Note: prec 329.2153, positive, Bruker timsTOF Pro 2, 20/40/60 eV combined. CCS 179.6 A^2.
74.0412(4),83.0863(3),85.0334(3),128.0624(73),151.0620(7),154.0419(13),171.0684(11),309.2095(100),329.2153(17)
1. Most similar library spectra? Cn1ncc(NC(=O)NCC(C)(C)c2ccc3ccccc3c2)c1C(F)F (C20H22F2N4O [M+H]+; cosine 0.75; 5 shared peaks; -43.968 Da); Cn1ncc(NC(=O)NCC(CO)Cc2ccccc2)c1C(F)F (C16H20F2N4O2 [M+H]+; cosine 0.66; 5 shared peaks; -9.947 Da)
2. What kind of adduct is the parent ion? [M+H]+
3. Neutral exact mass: 328.2075
4. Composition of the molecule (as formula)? C16H26F2N4O
5. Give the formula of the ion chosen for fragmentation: C16H27F2N4O+
6. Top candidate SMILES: CC1CCC(C)(CNC(=O)Nc2cnn(C)c2C(F)F)C1(C)C
